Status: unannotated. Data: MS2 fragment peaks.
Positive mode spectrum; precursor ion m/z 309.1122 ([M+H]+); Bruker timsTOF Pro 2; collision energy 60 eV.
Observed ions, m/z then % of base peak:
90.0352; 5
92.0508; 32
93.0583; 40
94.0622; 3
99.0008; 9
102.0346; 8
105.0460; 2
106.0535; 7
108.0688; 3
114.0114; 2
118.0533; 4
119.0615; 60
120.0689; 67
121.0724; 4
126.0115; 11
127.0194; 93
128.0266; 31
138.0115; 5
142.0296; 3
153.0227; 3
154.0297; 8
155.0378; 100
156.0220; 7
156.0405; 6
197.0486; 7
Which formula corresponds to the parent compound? C14H17ClN4O2
Anyone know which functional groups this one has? amide, aniline nitrogen, benzene ring, aryl chloride
Proposed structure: CCCc1noc(CNc2cc(NC(C)=O)ccc2Cl)n1
